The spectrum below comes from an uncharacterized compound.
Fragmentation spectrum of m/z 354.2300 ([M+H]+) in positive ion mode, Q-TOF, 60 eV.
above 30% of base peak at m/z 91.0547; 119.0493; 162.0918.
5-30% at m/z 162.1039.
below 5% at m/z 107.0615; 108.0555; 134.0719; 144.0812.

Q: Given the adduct [M+H]+, what is the neutral mass? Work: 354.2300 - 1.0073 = 353.2227 Da.
Formula: C20H27N5O, +3.3 ppm, RDBE 10 (one of 21 candidates at 10 ppm).
Peak-by-peak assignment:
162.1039 C9H12N3+, loss of C11H16N2O
162.0918 C10H12NO+, loss of C10H16N4
119.0493 C8H7O+, loss of C12H21N5
91.0547 C7H7+, loss of C13H21N5O; benzyl/tropylium
Fragment-to-structure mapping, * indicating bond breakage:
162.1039 *CC1CCCN1c1cccnn1
162.0918 *C(=O)c1ccccc1CN(C)C
119.0493 *Cc1ccccc1C(*)=O
91.0547 *Cc1ccccc1*
Compound: CN(C)Cc1ccccc1C(=O)N(C)CC1CCCN1c1cccnn1; Formula: C20H27N5O
